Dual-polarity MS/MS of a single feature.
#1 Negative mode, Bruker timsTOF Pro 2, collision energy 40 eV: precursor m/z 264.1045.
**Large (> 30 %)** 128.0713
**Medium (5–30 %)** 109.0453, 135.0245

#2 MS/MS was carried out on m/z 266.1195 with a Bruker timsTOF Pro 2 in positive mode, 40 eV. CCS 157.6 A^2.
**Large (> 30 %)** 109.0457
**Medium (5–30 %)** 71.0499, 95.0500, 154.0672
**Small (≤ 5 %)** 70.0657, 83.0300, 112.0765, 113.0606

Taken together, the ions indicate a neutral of 265.1118 from 264.1045 as [M-H]-, 265.1122 from 266.1195 as [M+H]+.
State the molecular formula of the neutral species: C14H16FNO3. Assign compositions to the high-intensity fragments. from the [M-H]- precursor, 128.0713 C6H10NO2-, 109.0453 C7H6F-. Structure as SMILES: O=C(O)CC(NC(=O)Cc1cccc(F)c1)C1CC1. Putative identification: 3-cyclopropyl-3-[2-(3-fluorophenyl)acetamido]propanoic acid.
